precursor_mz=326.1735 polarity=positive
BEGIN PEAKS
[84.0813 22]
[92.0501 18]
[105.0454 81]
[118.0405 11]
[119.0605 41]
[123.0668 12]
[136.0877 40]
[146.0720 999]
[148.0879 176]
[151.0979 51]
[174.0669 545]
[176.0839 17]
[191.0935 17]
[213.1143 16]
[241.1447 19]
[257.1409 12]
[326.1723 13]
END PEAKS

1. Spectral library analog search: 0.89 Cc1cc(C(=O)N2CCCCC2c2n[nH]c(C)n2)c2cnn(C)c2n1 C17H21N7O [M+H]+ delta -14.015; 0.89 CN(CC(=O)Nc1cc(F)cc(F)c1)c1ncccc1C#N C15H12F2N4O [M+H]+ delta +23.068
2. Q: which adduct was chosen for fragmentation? [M+H]+
3. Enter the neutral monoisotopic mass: 325.1651
4. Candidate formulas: C18H22F3NO (+2.7 ppm), C16H19N7O (+3.4 ppm), C13H29ClN3O2P (-7.3 ppm), C11H19F4N7 (+7.4 ppm); 31 CHNOPSFCl formulas within 10 ppm
5. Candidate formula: C16H19N7O
6. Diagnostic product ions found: 84.0813 = tetrahydropyridinium (piperidine type)
7. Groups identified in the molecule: amide, pyridine, piperidine, pyrazole
8. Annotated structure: Cc1cc(C(=O)N2CCCCC2c2nc[nH]n2)c2cnn(C)c2n1
9. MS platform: Bruker timsTOF Pro 2
10. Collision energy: 40 eV
11. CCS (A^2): 180.2
